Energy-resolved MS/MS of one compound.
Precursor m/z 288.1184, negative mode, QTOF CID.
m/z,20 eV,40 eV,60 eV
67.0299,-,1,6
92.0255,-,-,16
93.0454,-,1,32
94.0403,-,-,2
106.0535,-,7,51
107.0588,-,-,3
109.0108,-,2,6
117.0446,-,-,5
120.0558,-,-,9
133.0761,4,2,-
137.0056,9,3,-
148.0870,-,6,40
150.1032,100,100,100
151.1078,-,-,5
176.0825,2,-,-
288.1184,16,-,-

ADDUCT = [M-H]-
FRAGMENTS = 150.1032 C8H12N3-; 148.0870 C8H10N3-; 106.0535 C6H6N2-; 93.0454 C5H5N2-; 92.0255 C4H2N3-
FORMULA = C15H19N3OS
SMILES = Cc1ccc(CC(=O)N2CCCCC2c2ncc[nH]2)s1
